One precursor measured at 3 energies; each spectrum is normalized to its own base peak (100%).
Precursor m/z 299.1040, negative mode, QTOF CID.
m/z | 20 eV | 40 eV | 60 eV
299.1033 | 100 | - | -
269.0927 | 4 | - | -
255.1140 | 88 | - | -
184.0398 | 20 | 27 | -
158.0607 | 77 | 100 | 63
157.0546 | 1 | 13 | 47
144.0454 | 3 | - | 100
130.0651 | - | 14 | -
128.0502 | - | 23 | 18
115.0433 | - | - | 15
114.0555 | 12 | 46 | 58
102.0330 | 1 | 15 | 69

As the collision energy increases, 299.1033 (C16H15N2O4-) gives way to 144.0454 (C9H6NO-) as the dominant ion.
How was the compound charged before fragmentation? [M-H]-. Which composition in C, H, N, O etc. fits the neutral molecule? C16H16N2O4. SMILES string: O=c1ccn(CC(=O)N2CCC(C(=O)O)C2)c2ccccc12. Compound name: 1-[2-(4-oxo-1,4-dihydroquinolin-1-yl)acetyl]pyrrolidine-3-carboxylic acid.
